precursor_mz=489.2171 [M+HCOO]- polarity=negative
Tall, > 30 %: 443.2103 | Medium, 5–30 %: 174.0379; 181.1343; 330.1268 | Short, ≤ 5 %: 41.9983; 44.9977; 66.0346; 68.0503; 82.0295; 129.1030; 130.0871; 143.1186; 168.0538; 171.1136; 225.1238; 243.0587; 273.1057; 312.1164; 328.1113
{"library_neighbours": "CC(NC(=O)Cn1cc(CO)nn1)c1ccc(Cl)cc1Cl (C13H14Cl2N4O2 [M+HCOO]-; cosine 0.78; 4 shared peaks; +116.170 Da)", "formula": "C23H32N4O3S", "fragments": "443.2103 C23H31N4O3S-; 330.1268 C17H20N3O2S-; 181.1343 C10H17N2O-", "neutral_losses": "CH2O2 (formic acid from the adduct) to 443.2103", "diagnostic_ions": "41.9983 = cyanate", "smiles": "Cc1ncsc1-c1ccc(C(C)NC(=O)C2CC(O)CN2C(=O)C(N)C(C)(C)C)cc1", "name": "E3 ligase Ligand 1A", "instrument": "Orbitrap ID-X, MSn scans merged into one pseudo-MS2", "collision_energy": "merged NCE 15/20/40/60"}
